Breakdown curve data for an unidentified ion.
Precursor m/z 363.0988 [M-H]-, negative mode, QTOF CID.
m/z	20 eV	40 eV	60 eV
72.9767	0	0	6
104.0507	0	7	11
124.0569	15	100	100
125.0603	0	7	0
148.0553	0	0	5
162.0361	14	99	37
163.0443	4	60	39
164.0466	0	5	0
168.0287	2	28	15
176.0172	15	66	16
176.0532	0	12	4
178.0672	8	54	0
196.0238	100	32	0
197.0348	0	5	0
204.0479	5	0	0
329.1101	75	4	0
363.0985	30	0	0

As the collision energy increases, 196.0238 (C9H7FNOS-) gives way to 124.0569 (C7H7FN-) as the dominant ion.
Which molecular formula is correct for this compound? C18H18F2N2O2S. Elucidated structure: Cc1ccc(NC(=O)CSCC(=O)Nc2ccc(C)c(F)c2)cc1F.
